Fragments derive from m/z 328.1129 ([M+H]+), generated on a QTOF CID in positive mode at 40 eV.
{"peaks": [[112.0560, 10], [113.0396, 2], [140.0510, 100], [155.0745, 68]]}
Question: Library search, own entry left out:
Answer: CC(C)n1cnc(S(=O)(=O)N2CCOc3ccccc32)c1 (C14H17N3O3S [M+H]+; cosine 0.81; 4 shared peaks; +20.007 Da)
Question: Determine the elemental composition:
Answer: C14H18FN3O3S
Question: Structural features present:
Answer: methoxy; aniline nitrogen; sulfonamide; benzene ring; imidazole; aryl fluoride
Question: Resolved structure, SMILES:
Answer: COc1cc(F)ccc1N(C)S(=O)(=O)c1cn(C(C)C)cn1
